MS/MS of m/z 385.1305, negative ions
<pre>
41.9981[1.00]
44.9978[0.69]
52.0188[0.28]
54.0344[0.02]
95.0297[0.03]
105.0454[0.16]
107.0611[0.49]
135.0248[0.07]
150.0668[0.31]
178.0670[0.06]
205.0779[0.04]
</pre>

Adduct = [M+HCOO]-
Formula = C18H17FN4O2
Precursor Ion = C19H18FN4O4-
Fragments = 150.0668 C7H8N3O-, 107.0611 C6H7N2-, 41.9981 CNO-
Groups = amide, benzene ring, pyrazole, aryl fluoride
Smiles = C(CNC(=O)c1n[nH]c2c1CCC2)c1coc(-c2ccc(F)cc2)n1
Instrument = Orbitrap ID-X
Collision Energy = NCE 60%
